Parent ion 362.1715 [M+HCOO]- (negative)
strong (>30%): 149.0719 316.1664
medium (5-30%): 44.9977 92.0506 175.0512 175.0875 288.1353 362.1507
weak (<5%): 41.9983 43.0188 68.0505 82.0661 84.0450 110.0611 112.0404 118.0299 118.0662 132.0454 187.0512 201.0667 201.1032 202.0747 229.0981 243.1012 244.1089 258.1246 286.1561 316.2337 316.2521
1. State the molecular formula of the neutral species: C17H23N3O3
2. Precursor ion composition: C18H24N3O5-
3. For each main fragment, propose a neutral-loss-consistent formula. 316.1664 C17H22N3O3-, 288.1353 C15H18N3O3-, 149.0719 C8H9N2O-
4. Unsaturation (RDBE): 8
5. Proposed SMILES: CNC(=O)c1cccc(NC(=O)C2(N3CCOCC3)CCC2)c1
6. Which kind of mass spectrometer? Orbitrap ID-X, MSn scans merged into one pseudo-MS2
7. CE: stepped or merged NCE 20/30/40/60
